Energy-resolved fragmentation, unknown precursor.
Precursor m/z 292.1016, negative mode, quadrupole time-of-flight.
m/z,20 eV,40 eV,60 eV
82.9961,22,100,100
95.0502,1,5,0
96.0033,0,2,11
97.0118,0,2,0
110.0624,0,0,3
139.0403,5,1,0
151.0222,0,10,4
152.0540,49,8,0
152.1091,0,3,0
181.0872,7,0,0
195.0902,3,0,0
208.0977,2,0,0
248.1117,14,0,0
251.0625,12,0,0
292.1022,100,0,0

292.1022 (C15H18NO3S-) is most intense at low collision energy but is overtaken by 82.9961 (C4H3S-) at high collision energy.
- Adduct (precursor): [M-H]-
- Top-ranked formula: C15H19NO3S
- Tentative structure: C=CCN(Cc1cccs1)C(=O)C1CCC(C(=O)O)C1
